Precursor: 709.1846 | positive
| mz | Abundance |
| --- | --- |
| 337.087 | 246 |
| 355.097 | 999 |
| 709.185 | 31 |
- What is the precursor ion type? [2M+H]+
- Give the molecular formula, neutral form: C15H18N2O6S
- Instrument: Bruker timsTOF Pro 2
- CE: 20 eV
- Collision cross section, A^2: 253.9
